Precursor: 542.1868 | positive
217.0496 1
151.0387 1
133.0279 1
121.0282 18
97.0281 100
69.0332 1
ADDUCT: [M+NH4]+
CANDIDATE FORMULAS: C24H28O13 (0.0 ppm), C18H26F6N4O5S (+0.3 ppm), C17H33O16P (+4.5 ppm); 274 CHNOPSFCl formulas within 5 ppm
FORMULA: C24H28O13
CLASS: Organic oxygen compounds > Organooxygen compounds > Carbohydrates and carbohydrate conjugates
GROUPS: ester; phenol; alcohol; glycoside; benzene ring
SMILES: O=C(OCC1(O)COC(OC2C(Oc3ccc(O)cc3)OC(CO)C(O)C2O)C1O)c1ccc(O)cc1
REPORTED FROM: Myrsine seguinii
INSTRUMENT: Orbitrap ID-X
COLLISION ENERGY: 60% (normalized)
